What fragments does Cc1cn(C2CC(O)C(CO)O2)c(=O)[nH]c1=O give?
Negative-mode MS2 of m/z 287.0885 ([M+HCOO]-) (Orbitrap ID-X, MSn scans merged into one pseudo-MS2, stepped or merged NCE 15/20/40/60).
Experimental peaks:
peak_mz & I % & label \\
241.082 & 69 & C10H13N2O5- \\
151.051 & 6 & C7H7N2O2- \\
125.035 & 2 & C5H5N2O2- \\
44.998 & 26 &  \\
41.998 & 100 & CNO- \\
